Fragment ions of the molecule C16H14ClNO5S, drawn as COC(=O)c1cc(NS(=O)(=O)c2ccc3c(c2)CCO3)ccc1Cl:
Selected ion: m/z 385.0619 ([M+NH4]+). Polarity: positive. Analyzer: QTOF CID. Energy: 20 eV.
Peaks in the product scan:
336.0103:100 C15H11ClNO4S+
183.0112:79 C8H7O3S+
154.0057:31 C7H5ClNO+
136.0494:4
135.0433:2 C8H7O2+
